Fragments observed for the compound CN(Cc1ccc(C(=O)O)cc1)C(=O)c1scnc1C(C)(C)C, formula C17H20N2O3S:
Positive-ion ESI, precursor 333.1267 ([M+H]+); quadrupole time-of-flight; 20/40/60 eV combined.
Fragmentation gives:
    m/z (Th)        Abund        label
--------------------------------------
      77.039           40        C6H5+
      99.014           22
     107.050          310       C7H7O+
     112.022           44
     126.038           32      C6H8NS+
     135.045          435      C8H7O2+
     140.053           21     C7H10NS+
     142.070           30     C7H12NS+
     146.061           47      C9H8NO+
     164.071           45    C9H10NO2+
     183.059           33   C8H11N2OS+
     197.075           22   C9H13N2OS+
     333.128          999 C17H21N2O3S+
CCS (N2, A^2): 182.4
